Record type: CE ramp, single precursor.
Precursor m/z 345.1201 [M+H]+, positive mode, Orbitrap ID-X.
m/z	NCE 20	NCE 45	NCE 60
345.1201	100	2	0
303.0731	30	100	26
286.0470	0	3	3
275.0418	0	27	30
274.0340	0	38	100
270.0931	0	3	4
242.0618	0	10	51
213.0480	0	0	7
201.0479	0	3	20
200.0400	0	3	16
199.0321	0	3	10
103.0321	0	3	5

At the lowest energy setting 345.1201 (C17H21N4S2+) is the base peak; at the highest, 274.0340 (C12H10N4S2+) is.
So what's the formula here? C17H20N4S2. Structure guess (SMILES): CCn1c(SC(C)C)nnc1-c1cc(-c2ccccc2)sc1N.
